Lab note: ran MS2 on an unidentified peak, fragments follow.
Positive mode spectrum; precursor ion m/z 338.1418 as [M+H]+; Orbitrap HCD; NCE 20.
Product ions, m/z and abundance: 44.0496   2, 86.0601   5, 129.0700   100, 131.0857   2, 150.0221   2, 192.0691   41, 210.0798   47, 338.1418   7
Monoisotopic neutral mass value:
337.1348
Assign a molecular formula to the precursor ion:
C17H24NO4S+
Major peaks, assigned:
210.0798 C7H16NO4S+, 192.0691 C7H14NO3S+, 129.0700 C10H9+
Peak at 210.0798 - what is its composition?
C7H16NO4S+
The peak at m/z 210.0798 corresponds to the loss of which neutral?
C10H8
Provide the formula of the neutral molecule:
C17H23NO4S
Total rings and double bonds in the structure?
7
Functional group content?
amide, sulfone, benzene ring, morpholine
Proposed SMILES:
CC(C)S(=O)(=O)CC(=O)N1CCOC2(CCc3ccccc32)C1
